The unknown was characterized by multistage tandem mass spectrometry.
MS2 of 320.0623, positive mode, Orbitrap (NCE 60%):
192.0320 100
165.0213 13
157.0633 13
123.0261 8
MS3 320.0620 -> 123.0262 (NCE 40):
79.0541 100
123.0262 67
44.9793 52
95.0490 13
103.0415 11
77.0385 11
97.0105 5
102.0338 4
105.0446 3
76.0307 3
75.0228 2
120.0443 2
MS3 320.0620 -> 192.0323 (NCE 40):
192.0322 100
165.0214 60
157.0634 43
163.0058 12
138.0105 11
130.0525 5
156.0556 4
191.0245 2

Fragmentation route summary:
C15H15ClN3OS+ -(C8H8ClN3O)-> C7H7S+
C15H15ClN3OS+ -(C6H8OS)-> C9H7ClN3+
{"adduct": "[M+H]+", "formula": "C15H14ClN3OS", "smiles": "OC(CCNc1ncnc2ccc(Cl)cc12)c1ccsc1"}
